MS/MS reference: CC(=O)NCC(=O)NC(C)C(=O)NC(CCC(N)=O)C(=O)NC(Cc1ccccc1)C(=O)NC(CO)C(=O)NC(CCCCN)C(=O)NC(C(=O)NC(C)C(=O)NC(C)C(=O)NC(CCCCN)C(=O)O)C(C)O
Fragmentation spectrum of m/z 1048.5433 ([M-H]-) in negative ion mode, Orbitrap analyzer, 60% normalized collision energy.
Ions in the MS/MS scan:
<mz>126.0669 127.0505 144.0775 145.0977 172.1452 201.1353 243.1816</mz>
<rel>29 34 39 100 53 34 71</rel>
